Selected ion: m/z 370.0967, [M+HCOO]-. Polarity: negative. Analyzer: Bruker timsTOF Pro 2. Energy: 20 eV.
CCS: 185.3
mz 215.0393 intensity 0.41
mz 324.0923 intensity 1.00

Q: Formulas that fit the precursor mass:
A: C13H13F2N5O3 (-0.5 ppm), C14H17FN3O3P (-2.0 ppm), C15H17ClFN3O2 (-2.6 ppm), C8H16F5N5OS (-3.3 ppm), C19H19NS2 (+8.0 ppm); 57 CHNOPSFCl formulas within 10 ppm
Q: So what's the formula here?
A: C15H17ClFN3O2
Q: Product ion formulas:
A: 324.0923 C15H16ClFN3O2-, 215.0393 C9H9ClFN2O-
Q: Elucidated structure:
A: Cc1noc(C)c1CNC(=O)NC(C)c1ccc(F)c(Cl)c1
